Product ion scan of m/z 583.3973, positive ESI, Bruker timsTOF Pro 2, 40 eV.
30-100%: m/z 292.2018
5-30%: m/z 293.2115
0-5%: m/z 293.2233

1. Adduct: [2M+H]+
2. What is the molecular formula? C16H25N3O2
3. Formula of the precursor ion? C32H51N6O4+
4. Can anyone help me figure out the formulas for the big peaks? 292.2018 C16H26N3O2+
